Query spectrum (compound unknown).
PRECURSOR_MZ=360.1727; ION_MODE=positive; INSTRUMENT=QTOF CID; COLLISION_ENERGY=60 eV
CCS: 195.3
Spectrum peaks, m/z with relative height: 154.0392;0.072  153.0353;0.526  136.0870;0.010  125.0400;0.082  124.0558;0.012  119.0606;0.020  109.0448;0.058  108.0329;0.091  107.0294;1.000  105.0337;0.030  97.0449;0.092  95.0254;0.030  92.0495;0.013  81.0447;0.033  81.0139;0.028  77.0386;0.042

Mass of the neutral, [M+H]+ basis: 360.1727 - 1.0073 = 359.1654 Da
Neutral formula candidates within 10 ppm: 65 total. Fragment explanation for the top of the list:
C12H22FN9OS +0.6 ppm, 97%
C16H23F2N3O4 -0.7 ppm, 97%
C17H27FNO4P -2.1 ppm, 100%
C19H22FN3O3 +2.5 ppm, 100%
C18H27ClFNO3 -2.6 ppm, 98%
Candidate C19H22FN3O3 preferred (+2.5 ppm, RDBE 10); candidates such as C17H27FNO4P achieve the same coverage only with more heteroatom kinds.
Breaking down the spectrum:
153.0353 C8H6FO2+, loss of C11H17N3O
125.0400 C7H6FO+, loss of C12H17N3O2
109.0448 C7H6F+, loss of C12H17N3O3; fluorobenzyl
107.0294 C7H4F+, loss of C12H19N3O3
97.0449 C6H6F+, loss of C13H17N3O3
81.0447 C4H5N2+, loss of C15H18FNO3
77.0386 C6H5+, loss of C13H18FN3O3; phenyl
Best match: N-[(2R,3S)-2-[1-(cyclopropylmethyl)-1H-pyrazol-4-yl]oxolan-3-yl]-3-fluoro-4-(hydroxymethyl)benzamide (C19H22FN3O3), SMILES O=C(NC1CCOC1c1cnn(CC2CC2)c1)c1ccc(CO)c(F)c1
